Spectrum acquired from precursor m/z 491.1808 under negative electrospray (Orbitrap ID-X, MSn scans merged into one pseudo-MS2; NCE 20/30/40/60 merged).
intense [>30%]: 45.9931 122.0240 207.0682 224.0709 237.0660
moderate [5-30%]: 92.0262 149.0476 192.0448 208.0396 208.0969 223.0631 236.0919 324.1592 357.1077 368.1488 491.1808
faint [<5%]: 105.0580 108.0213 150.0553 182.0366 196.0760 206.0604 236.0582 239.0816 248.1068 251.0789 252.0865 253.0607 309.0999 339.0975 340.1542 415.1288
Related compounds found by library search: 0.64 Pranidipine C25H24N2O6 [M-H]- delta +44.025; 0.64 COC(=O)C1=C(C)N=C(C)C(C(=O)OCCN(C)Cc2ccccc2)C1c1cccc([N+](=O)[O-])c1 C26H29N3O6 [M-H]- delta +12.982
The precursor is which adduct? [M-H]-
Identify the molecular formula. C27H28N2O7
Interpret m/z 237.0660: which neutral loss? C13H18O5
Suggested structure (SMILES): COCCOC(=O)C1=C(C)NC(C)=C(C(=O)OCC=Cc2ccccc2)C1c1cccc([N+](=O)[O-])c1
Assigned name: cilnidipine
